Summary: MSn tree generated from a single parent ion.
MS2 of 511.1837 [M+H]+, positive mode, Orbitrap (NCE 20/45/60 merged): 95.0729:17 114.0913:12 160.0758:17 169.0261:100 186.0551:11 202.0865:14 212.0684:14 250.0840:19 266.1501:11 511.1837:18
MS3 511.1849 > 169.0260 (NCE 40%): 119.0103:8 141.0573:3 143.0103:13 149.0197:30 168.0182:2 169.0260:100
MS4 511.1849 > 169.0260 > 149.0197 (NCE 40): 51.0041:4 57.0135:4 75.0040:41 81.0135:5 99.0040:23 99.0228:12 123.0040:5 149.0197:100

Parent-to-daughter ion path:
C28H26F3N2O4+ -(C19H22N2O4)-> C9H4F3+ -(FH)-> C9H3F2+
Formula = C28H25F3N2O4
Smiles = COc1ccc2nccc(C(=O)CCC3CCN(CC#Cc4cc(F)cc(F)c4F)CC3C(=O)O)c2c1
